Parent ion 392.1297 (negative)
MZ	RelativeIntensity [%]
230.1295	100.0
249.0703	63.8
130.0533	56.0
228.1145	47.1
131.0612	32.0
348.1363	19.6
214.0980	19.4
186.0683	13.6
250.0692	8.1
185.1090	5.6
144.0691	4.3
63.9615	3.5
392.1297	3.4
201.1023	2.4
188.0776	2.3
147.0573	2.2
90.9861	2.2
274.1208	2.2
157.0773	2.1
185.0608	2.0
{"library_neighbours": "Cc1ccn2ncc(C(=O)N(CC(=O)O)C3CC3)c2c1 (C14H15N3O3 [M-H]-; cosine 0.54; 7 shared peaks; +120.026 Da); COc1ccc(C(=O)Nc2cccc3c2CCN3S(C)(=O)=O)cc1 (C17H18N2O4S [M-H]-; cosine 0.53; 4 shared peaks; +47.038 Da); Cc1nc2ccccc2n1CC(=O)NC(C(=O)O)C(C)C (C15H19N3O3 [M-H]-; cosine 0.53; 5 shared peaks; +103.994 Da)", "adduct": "[M-H]-", "formula": "C18H23N3O5S", "fragments": "249.0703 C12H13N2O2S-, 230.1295 C13H16N3O-, 130.0533 C8H6N2-", "smiles": "Cc1nc2cc(C(=O)NC(C(=O)O)C(C)C)ccc2n1C1CCS(=O)(=O)C1", "instrument": "Bruker timsTOF Pro 2", "collision_energy": "40 eV", "ccs": "211.0"}
